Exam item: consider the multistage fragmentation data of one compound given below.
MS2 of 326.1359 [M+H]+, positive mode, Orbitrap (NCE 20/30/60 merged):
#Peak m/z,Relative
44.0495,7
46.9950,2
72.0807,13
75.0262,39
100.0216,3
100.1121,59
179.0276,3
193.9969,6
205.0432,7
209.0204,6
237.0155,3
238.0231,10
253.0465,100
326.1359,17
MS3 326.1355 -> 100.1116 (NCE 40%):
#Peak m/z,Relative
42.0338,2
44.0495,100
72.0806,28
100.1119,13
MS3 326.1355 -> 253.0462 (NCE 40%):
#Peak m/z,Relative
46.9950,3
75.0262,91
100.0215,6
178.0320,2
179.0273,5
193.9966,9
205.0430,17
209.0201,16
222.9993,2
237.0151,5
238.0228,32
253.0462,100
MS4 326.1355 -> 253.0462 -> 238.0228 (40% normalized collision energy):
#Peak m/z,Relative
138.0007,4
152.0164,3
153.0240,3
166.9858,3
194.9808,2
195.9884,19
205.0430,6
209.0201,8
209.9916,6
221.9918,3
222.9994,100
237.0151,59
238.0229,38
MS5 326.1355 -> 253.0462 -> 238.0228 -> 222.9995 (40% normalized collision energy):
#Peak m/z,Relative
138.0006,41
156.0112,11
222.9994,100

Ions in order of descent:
C15H24N3OS2+ -(C9H10N2OS2)-> C6H14N+
C15H24N3OS2+ -(C4H11N)-> C11H13N2OS2+ -(CH3)-> C10H10N2OS2+ -(CH3)-> C9H7N2OS2+
{"formula": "C15H23N3OS2", "smiles": "CCN(CC)CCOc1nc(SC)nc2sc(C)c(C)c12"}
